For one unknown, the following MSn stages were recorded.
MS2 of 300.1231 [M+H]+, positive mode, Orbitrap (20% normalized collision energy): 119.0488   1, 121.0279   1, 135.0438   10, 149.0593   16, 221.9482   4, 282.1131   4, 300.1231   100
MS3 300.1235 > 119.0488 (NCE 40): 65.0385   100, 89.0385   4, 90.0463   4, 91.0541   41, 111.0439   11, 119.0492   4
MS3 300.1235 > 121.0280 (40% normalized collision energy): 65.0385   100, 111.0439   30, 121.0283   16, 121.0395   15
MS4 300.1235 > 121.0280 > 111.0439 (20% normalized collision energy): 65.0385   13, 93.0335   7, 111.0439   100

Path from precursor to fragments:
C17H18NO4+ -(C9H11NO3)-> C8H7O+
C17H18NO4+ -(C10H13NO2)-> C7H5O2+
Question: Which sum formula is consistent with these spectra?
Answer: C17H17NO4
Question: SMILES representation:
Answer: c1cc(OCC)ccc1C(=O)NCc1cccc(C(=O)O)c1
